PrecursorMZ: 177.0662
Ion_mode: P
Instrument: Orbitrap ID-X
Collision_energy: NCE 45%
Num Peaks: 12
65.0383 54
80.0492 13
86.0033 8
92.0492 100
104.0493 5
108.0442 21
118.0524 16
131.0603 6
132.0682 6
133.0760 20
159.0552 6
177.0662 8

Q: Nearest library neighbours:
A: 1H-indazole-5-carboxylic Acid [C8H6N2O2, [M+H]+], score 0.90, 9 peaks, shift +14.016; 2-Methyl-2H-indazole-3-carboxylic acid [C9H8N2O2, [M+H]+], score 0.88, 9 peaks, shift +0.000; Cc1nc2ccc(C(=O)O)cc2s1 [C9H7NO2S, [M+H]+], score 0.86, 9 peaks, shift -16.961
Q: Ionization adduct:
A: [M+H]+
Q: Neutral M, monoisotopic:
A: 176.0586
Q: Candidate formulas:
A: C9H8N2O2 (+2.0 ppm), C6H9FN2O3 (-4.5 ppm)
Q: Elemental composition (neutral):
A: C9H8N2O2
Q: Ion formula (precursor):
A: C9H9N2O2+
Q: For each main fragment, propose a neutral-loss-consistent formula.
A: 133.0760 C8H9N2+; 131.0603 C8H7N2+; 118.0524 C7H6N2+
Q: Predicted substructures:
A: carboxylic acid, benzene ring, pyrazole
Q: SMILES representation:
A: Cc1[nH]nc2ccc(C(=O)O)cc12
Q: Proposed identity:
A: 3-Methyl-1H-indazole-5-carboxylic acid
